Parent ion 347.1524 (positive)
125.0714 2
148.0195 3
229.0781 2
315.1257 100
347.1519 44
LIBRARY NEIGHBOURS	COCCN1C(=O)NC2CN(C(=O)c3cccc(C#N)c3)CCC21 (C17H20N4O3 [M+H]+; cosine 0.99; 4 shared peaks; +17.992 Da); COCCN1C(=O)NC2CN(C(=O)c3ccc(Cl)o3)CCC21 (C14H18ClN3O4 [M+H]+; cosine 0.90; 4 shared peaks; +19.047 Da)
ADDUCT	[M+H]+
FORMULA	C17H19FN4O3
FRAGMENTS	315.1257 C16H16FN4O2+
NEUTRAL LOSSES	CH4O (methanol) to 315.1257
SMILES	O=C(c1ccc(F)c(C#N)c1)N1CCC2C(C1)NC(=O)N2CCOC
INSTRUMENT	Bruker timsTOF Pro 2
COLLISION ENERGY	20 eV
CCS	174.9
